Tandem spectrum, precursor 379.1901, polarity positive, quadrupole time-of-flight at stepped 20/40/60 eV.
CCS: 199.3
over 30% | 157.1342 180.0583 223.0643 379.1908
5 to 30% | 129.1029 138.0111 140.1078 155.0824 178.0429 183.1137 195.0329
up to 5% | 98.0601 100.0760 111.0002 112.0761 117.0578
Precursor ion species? [M+H]+. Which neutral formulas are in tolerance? C14H24F2N6O4 (+0.3 ppm), C15H28FN4O4P (-1.0 ppm), C19H27ClN4O2 (+1.5 ppm); 80 CHNOPSFCl formulas within 10 ppm. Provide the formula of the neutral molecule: C19H27ClN4O2. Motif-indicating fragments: 100.0760 = methylene-morpholinium. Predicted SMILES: O=C(NC1CCN(c2ccc(Cl)cc2)C1)N1CCC(N2CCOCC2)C1. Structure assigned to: N-[1-(4-chlorophenyl)pyrrolidin-3-yl]-3-(morpholin-4-yl)pyrrolidine-1-carboxamide.
